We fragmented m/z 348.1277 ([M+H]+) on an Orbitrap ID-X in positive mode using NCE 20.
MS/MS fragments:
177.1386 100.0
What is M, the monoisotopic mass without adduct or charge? 347.1201. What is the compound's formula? C18H19ClFN3O. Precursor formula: C18H20ClFN3O+. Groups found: aniline nitrogen, urea, benzene ring, piperazine, aryl fluoride, aryl chloride. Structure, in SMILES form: N1(C(=O)Nc2ccc(F)c(Cl)c2)CCN(c2ccccc2C)CC1. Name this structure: N-(3-chloro-4-fluorophenyl)-4-(2-methylphenyl)-1-piperazinecarboxamide.
